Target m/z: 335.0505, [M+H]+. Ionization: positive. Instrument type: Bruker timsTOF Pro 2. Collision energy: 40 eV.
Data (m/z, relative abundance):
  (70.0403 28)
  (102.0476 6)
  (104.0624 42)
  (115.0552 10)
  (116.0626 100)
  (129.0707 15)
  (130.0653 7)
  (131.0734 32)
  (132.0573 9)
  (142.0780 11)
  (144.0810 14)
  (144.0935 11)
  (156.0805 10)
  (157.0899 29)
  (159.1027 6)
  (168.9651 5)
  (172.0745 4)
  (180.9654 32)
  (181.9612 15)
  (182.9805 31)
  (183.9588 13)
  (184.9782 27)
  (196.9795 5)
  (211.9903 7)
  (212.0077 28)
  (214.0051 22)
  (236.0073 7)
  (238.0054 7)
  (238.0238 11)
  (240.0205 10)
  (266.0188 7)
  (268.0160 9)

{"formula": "C14H15BrN4O", "rdbe": "9", "smiles": "CC(C(=O)NC1(c2ccc(Br)cc2)CC1)n1cncn1"}
